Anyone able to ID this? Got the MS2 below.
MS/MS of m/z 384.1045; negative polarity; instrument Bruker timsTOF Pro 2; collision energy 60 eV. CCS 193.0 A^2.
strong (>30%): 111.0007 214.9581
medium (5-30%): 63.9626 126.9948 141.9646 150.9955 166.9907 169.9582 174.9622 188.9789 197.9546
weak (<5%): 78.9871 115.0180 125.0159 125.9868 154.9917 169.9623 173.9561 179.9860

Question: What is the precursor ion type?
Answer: [M-H]-
Question: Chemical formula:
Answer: C18H24ClNO4S
Question: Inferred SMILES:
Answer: C1CCCC12CN(C(=O)CS(=O)(=O)c1ccc(Cl)cc1)CC(C)(C)O2
Question: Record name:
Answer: 2-(4-chlorobenzenesulfonyl)-1-{7,7-dimethyl-6-oxa-9-azaspiro[4.5]decan-9-yl}ethan-1-one
